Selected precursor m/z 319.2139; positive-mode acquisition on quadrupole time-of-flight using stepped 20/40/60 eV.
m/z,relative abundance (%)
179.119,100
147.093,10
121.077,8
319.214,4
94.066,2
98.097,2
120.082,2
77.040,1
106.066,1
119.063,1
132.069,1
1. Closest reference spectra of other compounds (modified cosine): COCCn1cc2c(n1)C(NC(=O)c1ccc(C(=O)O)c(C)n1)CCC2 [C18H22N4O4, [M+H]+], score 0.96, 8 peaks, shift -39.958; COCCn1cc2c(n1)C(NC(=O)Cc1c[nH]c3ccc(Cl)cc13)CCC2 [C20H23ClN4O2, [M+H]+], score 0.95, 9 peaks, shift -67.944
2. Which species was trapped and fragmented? [M+H]+
3. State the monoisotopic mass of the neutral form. 318.2056
4. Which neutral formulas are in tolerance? C14H27FN4O3 (-0.3 ppm), C17H26N4O2 (+3.3 ppm), C12H26F4N4O (+7.4 ppm), C14H27F5N2 (-8.9 ppm); 14 CHNOPSFCl formulas within 10 ppm
5. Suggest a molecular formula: C17H26N4O2
6. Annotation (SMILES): COCCn1cc2c(n1)C(NC(=O)N1CCC=C(C)C1)CCC2
7. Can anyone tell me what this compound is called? N-[2-(2-methoxyethyl)-4,5,6,7-tetrahydro-2H-indazol-7-yl]-5-methyl-1,2,3,6-tetrahydropyridine-1-carboxamide
